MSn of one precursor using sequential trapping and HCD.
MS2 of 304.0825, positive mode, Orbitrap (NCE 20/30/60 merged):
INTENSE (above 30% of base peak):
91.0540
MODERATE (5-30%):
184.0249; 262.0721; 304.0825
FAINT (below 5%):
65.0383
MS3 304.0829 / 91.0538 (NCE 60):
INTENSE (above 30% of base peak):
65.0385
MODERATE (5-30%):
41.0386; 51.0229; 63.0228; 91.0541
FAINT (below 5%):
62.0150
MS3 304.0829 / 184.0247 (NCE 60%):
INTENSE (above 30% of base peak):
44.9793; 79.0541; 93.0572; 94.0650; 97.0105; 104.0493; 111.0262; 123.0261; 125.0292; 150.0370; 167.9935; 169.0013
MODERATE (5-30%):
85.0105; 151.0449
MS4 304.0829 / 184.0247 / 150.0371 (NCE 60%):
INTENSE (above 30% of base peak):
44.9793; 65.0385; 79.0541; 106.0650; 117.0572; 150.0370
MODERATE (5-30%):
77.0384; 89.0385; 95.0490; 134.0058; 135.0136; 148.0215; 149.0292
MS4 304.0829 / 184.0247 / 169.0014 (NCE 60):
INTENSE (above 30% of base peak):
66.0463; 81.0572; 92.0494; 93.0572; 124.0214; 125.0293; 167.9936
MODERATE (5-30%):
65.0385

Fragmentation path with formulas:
C16H18NOS2+, minus C9H11NOS2 gives C7H7+
C16H18NOS2+, minus C8H8O gives C8H10NS2+, minus H2S gives C8H8NS+
C16H18NOS2+, minus C8H8O gives C8H10NS2+, minus CH3 gives C7H7NS2+
adduct: [M+H]+
formula: C16H17NOS2
smiles: CSc1cc(C)n(Cc2ccccc2)c(=S)c1C(C)=O
